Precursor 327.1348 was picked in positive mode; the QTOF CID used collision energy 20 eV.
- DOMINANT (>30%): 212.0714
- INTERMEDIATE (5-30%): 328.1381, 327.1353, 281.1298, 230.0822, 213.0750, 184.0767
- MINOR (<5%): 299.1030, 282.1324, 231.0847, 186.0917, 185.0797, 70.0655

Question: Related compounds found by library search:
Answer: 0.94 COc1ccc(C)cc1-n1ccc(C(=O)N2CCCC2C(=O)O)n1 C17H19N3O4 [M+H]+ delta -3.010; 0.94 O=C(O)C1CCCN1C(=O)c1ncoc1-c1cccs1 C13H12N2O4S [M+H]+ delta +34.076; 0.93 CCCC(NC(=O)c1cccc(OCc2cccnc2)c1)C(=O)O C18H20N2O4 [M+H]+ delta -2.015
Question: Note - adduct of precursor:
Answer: [M+H]+
Question: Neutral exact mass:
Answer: 326.1267
Question: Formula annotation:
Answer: C18H18N2O4
Question: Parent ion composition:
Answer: C18H19N2O4+
Question: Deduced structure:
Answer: O=C(O)C1CCCN1C(=O)c1nc(-c2ccccc2)oc1C1CC1
